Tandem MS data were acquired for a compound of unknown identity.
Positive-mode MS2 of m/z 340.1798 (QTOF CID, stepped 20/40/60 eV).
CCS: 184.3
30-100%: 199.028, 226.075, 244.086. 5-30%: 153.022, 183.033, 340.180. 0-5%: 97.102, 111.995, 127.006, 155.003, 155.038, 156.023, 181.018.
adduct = [M+H]+
formula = C17H26ClN3O2
smiles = CN(C)C(=O)c1cnc(NCCOC2CCCCCC2)c(Cl)c1
